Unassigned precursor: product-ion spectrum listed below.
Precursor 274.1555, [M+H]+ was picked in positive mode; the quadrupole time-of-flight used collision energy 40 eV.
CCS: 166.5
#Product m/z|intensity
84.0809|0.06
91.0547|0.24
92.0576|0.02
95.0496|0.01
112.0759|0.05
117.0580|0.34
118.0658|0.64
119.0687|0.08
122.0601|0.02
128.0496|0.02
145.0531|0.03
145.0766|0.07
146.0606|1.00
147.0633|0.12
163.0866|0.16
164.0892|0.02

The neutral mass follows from [M+H]+ as 274.1555 - 1.0073 = 273.1482 Da.
A 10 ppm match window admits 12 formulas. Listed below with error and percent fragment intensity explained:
C8H19N9S -0.7 ppm, 51%
C15H19N3O2 +1.8 ppm, 95%
C12H20FN3O3 -2.4 ppm, 21%
C10H20ClN7 +5.0 ppm, 47%
C8H16FN9O +7.5 ppm, 95%
Equal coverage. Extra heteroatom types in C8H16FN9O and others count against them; C15H19N3O2 stands (+1.8 ppm, RDBE 8).
Interpretation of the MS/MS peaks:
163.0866 C9H11N2O+, loss of C6H9NO
146.0606 C9H8NO+, loss of C6H12N2O
145.0766 C9H9N2+, loss of C6H11NO2
118.0658 C8H8N+, loss of C7H12N2O2
117.0580 C8H7N+, loss of C7H13N2O2
For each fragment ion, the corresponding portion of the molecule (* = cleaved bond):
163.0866 *NC(=O)c1cccnc1C1CC1
146.0606 *C(=O)c1cccnc1C1CC1
118.0658 *c1cccnc1C1CC1
117.0580 *c1cccnc1C1CC1
Everything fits c1(C(=O)NC2CCC(=O)NC2C)cccnc1C1CC1, a C15H19N3O2 molecule.
